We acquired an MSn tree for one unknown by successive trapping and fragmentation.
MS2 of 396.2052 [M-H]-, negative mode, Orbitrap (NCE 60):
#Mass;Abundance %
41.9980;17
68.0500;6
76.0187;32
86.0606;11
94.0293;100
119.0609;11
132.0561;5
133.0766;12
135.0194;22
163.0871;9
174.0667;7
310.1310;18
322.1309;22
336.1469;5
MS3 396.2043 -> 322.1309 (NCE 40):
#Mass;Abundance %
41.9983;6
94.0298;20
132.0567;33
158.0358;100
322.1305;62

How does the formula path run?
C21H26N5O3- -(C4H10O)-> C17H16N5O2-
Q: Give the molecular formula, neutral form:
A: C21H27N5O3
Q: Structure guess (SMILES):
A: CC1CN(c2ccc(NC(=O)c3ccc(N4CCOCC4)nc3)cn2)CC(C)O1
